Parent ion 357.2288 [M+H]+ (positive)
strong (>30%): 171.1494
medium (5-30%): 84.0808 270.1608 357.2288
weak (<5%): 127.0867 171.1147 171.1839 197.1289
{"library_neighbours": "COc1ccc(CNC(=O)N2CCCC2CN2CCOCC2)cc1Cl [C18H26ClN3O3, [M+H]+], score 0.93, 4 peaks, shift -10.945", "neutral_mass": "356.2212", "formula": "C20H28N4O2", "neutral_losses": "C4H9NO (morpholine) to 270.1608", "rdbe": "9", "smiles": "c12ccccc1[nH]cc2CCNC(=O)N1CCCC1CN1CCOCC1", "instrument": "Orbitrap ID-X", "collision_energy": "NCE 20%"}
